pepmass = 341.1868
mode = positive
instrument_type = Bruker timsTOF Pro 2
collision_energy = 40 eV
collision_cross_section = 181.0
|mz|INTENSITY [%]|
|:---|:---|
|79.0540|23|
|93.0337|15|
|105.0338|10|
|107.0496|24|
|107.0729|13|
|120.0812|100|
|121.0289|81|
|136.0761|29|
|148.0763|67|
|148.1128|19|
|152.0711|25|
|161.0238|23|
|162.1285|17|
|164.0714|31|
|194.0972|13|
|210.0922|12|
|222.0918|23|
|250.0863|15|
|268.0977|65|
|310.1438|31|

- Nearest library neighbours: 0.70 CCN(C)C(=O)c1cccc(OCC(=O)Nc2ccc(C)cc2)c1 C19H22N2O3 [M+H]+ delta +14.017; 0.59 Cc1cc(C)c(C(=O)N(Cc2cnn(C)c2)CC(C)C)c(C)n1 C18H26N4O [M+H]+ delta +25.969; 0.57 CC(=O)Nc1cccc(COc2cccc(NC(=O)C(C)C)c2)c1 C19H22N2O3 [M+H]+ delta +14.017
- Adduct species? [M+H]+
- Which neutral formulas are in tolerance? C13H30ClN4O2P (+0.1 ppm), C17H25FN2O4 (-0.9 ppm), C20H24N2O3 (+2.4 ppm), C10H25FN8O2S (-2.9 ppm), C15H22F2N6O (-8.2 ppm); 41 CHNOPSFCl formulas within 10 ppm
- Suggest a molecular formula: C20H24N2O3
- Fragmentation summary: 268.0977 C16H14NO3+, 164.0714 C9H10NO2+, 148.0763 C9H10NO+, 121.0289 C7H5O2+, 120.0812 C8H10N+
- Propose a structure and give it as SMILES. CC(C)N(C(=O)COc1cccc(C(=O)NC)c1)c1ccccc1C
